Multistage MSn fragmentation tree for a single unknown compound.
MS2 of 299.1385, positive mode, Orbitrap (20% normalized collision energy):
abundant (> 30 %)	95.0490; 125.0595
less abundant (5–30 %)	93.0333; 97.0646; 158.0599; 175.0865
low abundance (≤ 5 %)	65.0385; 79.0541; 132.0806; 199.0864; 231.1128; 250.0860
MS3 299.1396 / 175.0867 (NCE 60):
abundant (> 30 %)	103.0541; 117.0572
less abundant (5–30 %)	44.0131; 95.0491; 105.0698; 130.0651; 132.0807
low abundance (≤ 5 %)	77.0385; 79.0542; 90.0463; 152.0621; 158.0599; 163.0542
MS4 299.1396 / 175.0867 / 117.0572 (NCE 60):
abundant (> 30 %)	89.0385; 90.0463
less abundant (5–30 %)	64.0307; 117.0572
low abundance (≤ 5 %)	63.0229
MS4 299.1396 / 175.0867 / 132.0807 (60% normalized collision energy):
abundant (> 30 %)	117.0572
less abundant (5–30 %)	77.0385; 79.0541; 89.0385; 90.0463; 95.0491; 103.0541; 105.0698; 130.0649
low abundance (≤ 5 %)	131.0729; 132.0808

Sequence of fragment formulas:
C17H19N2O3+, minus C7H8O2 gives C10H11N2O+, minus C2H4NO gives C8H7N+
C17H19N2O3+, minus C7H8O2 gives C10H11N2O+, minus CHNO gives C9H10N+
- The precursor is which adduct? [M+H]+
- What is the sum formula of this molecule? C17H18N2O3
- Can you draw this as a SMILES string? COCC(NC(=O)c1cc2cccc(C)c2[nH]1)c1ccco1
